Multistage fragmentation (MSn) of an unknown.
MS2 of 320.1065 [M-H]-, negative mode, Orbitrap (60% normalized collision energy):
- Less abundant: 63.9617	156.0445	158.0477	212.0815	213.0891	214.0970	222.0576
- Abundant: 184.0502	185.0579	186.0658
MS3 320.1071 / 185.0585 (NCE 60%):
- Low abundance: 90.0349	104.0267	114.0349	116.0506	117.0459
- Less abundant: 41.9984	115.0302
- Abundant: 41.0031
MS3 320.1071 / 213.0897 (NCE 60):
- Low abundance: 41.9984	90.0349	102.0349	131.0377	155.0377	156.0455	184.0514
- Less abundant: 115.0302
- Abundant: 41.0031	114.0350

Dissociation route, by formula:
C15H18N3O3S-, minus C5H11O2S gives C10H7N3O-
C15H18N3O3S-, minus C3H7O2S gives C12H11N3O-
formula	C15H19N3O3S
smiles	CCCS(=O)(=O)Nc1cccc(-c2ccc(OCC)nn2)c1
name	N-[3-(6-ethoxypyridazin-3-yl)phenyl]propane-1-sulfonamide
